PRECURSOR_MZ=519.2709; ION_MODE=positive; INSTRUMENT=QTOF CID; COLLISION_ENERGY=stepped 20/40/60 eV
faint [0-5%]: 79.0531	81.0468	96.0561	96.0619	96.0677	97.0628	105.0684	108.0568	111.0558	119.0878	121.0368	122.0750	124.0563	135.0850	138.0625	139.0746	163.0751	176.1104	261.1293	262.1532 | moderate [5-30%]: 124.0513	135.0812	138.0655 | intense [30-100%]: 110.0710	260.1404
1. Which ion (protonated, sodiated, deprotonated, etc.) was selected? [2M+H]+
2. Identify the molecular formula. C14H17N3O2
3. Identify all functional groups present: amide, benzene ring, pyrazole
4. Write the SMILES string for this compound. Cc1cc(C)cc(OCC(=O)Nc2c[nH]nc2C)c1
5. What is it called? 2-(3,5-dimethylphenoxy)-N-(3-methyl-1H-pyrazol-4-yl)acetamide
